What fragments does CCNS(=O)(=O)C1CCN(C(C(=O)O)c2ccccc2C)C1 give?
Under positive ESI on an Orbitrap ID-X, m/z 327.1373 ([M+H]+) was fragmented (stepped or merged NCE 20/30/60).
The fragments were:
mass/charge int
=======================
179.085     1.00
149.059     0.92
93.069      0.86
103.054     0.46
70.065      0.42
121.064     0.33
327.138     0.27
91.054      0.26
207.077     0.19
281.133     0.17
131.049     0.14
95.049      0.13
46.065      0.08
165.066     0.07
172.112     0.06
140.034     0.06
79.054      0.05
109.044     0.05
218.118     0.04
176.107     0.04
